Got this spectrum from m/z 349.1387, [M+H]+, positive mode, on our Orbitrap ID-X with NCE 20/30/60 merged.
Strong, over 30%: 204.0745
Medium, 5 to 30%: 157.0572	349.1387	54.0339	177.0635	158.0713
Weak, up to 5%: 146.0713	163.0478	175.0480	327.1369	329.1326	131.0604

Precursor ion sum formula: C16H16F3N6+. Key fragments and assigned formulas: 204.0745 C8H9F3N3+; 157.0572 C7H7F2N2+; 54.0339 C3H4N+. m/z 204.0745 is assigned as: C8H9F3N3+. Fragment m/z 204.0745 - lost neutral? C8H7N3. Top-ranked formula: C16H15F3N6. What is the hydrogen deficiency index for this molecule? 11. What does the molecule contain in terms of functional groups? tertiary amine; benzene ring; pyrazole; trifluoromethyl. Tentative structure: FC(F)(F)c1cc2n(n1)CCN(Cc1nncn1-c1ccccc1)C2.
